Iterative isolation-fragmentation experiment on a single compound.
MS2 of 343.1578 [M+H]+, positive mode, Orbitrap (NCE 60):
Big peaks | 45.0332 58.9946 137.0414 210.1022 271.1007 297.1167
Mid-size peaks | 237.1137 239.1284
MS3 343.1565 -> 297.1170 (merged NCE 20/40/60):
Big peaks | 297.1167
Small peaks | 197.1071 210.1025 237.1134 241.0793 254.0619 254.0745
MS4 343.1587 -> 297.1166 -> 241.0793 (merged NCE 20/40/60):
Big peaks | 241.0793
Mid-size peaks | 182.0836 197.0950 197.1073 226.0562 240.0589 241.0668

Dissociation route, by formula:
C18H23N4OS+ -(C2H6O)-> C16H17N4S+ -(C2H4N2)-> C14H13N2S+
- What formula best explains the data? C18H22N4OS
- Which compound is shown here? 1-(3,4-dimethylphenyl)-7-((2-ethoxyethyl)thio)-4-methyl-1H-pyrazolo[3,4-d]pyridazine
- Connectivity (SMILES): CCOCCSc1nnc(C)c2cnn(-c3ccc(C)c(C)c3)c12
